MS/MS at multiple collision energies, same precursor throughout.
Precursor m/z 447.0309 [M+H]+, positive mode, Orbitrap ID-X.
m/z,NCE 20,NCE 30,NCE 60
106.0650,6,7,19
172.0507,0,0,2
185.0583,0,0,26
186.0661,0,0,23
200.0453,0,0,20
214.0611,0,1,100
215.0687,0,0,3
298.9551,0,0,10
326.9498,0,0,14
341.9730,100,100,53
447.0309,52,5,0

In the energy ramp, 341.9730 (C11H9IN3O2+) starts as the base peak and 214.0611 (C11H8N3O2+) ends as it.
1. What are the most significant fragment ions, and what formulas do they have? 341.9730 C11H9IN3O2+, 326.9498 C10H6IN3O2+, 214.0611 C11H8N3O2+, 186.0661 C10H8N3O+, 185.0583 C10H7N3O+, 106.0650 C7H8N+
2. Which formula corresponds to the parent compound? C18H15IN4O2
3. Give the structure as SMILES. COc1cc2c(cc1I)ncc1[nH]c(=O)n(C(C)c3ccccn3)c12
